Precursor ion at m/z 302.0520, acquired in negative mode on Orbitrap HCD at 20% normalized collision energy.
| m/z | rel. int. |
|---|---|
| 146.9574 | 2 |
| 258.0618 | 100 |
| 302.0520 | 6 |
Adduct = [M-H]-
Candidate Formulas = C11H13NO9 (+0.8 ppm), C12H17NO4S2 (-2.1 ppm), C12H12ClF2N3O2 (+2.2 ppm), C11H17Cl2F2NO2 (-3.8 ppm); 23 CHNOPSFCl formulas within 5 ppm
Formula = C12H17NO4S2
Fragments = 258.0618 C11H16NO2S2-
Smiles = CC1CCCN(S(=O)(=O)c2csc(C(=O)O)c2)CC1
